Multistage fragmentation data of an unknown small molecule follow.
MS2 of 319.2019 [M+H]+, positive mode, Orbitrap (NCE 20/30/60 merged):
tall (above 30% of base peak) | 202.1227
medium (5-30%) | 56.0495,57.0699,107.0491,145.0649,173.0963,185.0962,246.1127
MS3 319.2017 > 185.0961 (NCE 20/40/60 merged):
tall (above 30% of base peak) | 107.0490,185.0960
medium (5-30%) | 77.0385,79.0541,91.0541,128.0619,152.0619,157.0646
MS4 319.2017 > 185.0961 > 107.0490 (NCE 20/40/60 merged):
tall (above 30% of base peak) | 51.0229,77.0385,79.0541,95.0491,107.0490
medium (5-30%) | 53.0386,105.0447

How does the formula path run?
C18H27N2O3+ -(C5H14N2O2)-> C13H13O+ -(C6H6)-> C7H7O+
FORMULA: C18H26N2O3
SMILES: CC(C)(C)OC(=O)N1CCC2(CC1)CC(N)c1ccccc1O2
